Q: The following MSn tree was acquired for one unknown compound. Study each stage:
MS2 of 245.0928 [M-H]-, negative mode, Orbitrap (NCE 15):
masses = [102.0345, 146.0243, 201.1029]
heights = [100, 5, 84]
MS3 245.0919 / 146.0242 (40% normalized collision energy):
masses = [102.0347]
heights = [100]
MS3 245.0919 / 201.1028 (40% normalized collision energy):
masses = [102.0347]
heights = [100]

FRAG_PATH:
C13H13N2O3-, minus CO2 gives C12H13N2O-
Top-ranked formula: C13H14N2O3
Proposed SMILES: CC(C)Cn1nc(C(=O)O)c2ccccc2c1=O
